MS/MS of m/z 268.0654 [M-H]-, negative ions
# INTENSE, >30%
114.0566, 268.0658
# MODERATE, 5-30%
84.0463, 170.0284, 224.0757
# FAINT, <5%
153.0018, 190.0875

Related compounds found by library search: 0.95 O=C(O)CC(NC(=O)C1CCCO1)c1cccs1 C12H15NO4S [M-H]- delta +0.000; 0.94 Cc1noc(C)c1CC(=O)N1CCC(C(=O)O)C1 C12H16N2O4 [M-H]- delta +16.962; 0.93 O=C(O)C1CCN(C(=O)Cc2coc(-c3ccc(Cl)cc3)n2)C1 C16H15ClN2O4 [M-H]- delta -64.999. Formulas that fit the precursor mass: C12H15NO4S (+1.8 ppm), C9H16FNO5S (-2.4 ppm), C7H10F3N5O3 (-3.3 ppm), C9H14ClF2N3O2 (-5.9 ppm); 23 CHNOPSFCl formulas within 10 ppm. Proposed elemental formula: C12H15NO4S. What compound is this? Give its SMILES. O=C(O)CC(NC(=O)C1CCOC1)c1cccs1. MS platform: Bruker timsTOF Pro 2. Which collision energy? 20 eV. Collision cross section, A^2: 162.7.
